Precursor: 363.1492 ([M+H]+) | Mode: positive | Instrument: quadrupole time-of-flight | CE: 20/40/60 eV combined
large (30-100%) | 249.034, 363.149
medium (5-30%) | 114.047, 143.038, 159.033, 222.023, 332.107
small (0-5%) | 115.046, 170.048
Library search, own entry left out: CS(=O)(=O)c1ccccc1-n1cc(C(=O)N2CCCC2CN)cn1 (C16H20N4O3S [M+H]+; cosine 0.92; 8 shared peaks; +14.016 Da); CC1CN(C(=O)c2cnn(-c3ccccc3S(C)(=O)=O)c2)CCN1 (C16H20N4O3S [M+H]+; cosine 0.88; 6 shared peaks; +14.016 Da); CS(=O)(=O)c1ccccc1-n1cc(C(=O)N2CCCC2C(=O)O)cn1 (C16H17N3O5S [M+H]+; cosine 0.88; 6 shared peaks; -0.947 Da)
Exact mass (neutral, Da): 362.1413
Which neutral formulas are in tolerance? C17H22N4O3S (+1.8 ppm), C9H18F4N8O3 (-5.2 ppm), C18H23N2O4P (+6.6 ppm), C11H27ClN4O5S (+7.9 ppm); 92 CHNOPSFCl formulas within 10 ppm
Which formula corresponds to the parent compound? C17H22N4O3S
Rings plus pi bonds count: 9
Structure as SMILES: CNC1CCCN(C(=O)c2cnn(-c3ccccc3S(C)(=O)=O)c2)C1
